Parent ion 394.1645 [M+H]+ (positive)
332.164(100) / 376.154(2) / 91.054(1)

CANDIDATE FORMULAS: C23H23NO5 (-1.0 ppm), C13H29F2N3O4S2 (+1.2 ppm), C15H25ClFN5O4 (-1.7 ppm), C16H23N7O3S (-2.8 ppm), C13H25Cl2N9O (+3.3 ppm); 51 CHNOPSFCl formulas within 5 ppm
FORMULA: C23H23NO5
FRAGMENTS: 332.164 C22H22NO2+
SMILES: NC(C(=O)O)C(O)c1ccc(OCc2ccccc2)c(OCc2ccccc2)c1
INSTRUMENT: Orbitrap ID-X
COLLISION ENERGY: NCE 15%
